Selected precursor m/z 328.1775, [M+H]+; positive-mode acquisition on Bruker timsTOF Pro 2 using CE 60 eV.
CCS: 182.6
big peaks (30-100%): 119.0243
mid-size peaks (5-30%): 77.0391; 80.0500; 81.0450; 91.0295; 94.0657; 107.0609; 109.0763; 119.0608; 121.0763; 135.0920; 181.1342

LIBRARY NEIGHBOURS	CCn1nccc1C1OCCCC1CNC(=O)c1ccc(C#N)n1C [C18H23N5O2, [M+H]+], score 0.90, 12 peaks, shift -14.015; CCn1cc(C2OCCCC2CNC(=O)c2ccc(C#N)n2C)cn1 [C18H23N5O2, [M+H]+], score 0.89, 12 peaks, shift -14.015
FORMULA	C17H21N5O2
PRECURSOR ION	C17H22N5O2+
SMILES	O1CCCC(CNC(=O)c2c[nH]c(C#N)c2)C1c1ccnn1CC
